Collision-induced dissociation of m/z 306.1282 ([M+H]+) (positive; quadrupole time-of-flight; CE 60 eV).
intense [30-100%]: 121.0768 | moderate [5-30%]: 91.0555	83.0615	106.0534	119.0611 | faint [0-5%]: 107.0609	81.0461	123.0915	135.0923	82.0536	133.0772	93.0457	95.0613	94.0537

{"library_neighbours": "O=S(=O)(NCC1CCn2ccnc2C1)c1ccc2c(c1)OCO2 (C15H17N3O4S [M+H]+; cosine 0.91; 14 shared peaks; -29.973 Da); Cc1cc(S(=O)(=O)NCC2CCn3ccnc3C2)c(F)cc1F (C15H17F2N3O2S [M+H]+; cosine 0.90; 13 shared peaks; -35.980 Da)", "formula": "C15H19N3O2S", "diagnostic_ions": "91.0555 = benzyl/tropylium", "smiles": "O=S(=O)(Cc1ccccc1)NCC1CCn2ccnc2C1", "name": "N-({5H,6H,7H,8H-imidazo[1,2-a]pyridin-7-yl}methyl)-1-phenylmethanesulfonamide"}
